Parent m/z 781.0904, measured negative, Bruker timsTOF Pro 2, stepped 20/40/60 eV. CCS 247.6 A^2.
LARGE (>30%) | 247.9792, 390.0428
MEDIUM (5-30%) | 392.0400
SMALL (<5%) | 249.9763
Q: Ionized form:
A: [2M-H]-
Q: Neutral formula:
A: C15H18ClNO7S
Q: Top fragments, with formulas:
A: 390.0428 C15H17ClNO7S-; 247.9792 C8H7ClNO4S-
Q: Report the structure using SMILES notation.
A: O=C(O)C1(CNS(=O)(=O)c2cc3c(cc2Cl)OCCO3)CCOCC1
